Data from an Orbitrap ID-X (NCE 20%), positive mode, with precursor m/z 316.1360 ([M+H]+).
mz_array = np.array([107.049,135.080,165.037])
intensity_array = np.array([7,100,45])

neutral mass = 315.1293
candidate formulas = C13H22ClN5S (+0.9 ppm), C18H21NO2S (-1.8 ppm), C12H20F3NO5 (-2.0 ppm), C9H21N3O9 (+3.0 ppm), C9H20F2N5O3P (+4.9 ppm); 20 CHNOPSFCl formulas within 5 ppm
formula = C18H21NO2S
fragments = 165.037 C9H9OS+; 135.080 C9H11O+; 107.049 C7H7O+
diagnostic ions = 107.049 = hydroxybenzyl
smiles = CCOc1ccc(CNC(=O)c2cc3c(s2)CCCC3)cc1
